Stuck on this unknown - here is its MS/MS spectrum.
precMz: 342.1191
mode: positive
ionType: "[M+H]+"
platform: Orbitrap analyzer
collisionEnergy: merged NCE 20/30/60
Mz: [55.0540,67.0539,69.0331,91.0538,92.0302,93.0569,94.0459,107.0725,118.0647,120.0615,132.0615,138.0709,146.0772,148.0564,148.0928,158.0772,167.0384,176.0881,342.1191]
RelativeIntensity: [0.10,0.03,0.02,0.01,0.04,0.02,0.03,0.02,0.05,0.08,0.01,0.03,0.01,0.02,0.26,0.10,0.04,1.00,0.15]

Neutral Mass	341.1122
Precursor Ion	C14H18F2N5OS+
Formula	C14H17F2N5OS
Groups	amide; tertiary amine; piperidine; pyrazole; thiazole
Smiles	O=C(Nc1cn[nH]c1-c1nccs1)C1CCN(CC(F)F)CC1
